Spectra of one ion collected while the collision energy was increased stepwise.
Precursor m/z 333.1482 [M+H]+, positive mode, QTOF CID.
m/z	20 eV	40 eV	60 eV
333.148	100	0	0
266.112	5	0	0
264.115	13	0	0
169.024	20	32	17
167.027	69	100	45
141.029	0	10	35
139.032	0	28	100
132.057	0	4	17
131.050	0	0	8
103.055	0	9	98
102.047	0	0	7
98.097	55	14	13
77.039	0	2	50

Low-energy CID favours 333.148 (C17H22ClN4O+), whereas high-energy CID favours 139.032 (C8H8Cl+).
- Key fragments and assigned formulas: 264.115 C15H19ClNO+, 167.027 C9H8ClO+, 139.032 C8H8Cl+, 103.055 C8H7+, 98.097 C6H12N+, 77.039 C6H5+
- Best-fit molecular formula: C17H21ClN4O
- Tentative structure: Clc1cc2c(c(CN3CCC(Cn4ccnn4)CC3)c1)OCC2
